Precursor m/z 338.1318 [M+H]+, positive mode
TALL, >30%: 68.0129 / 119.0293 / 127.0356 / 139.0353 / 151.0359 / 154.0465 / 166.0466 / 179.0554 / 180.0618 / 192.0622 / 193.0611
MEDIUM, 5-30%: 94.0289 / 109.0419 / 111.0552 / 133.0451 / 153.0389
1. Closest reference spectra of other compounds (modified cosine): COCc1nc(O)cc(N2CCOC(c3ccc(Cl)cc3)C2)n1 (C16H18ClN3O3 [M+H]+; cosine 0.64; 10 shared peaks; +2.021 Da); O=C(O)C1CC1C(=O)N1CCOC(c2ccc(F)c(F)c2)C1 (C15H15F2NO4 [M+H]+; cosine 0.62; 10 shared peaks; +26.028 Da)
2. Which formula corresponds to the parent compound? C16H17F2N3O3
3. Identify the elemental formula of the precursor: C16H18F2N3O3+
4. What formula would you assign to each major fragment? 151.0359 C9H5F2+; 139.0353 C8H5F2+; 127.0356 C7H5F2+
5. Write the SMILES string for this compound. COCc1nc(O)cc(N2CCOC(c3ccc(F)c(F)c3)C2)n1
6. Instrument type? Bruker timsTOF Pro 2
7. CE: 60 eV
8. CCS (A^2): 181.3
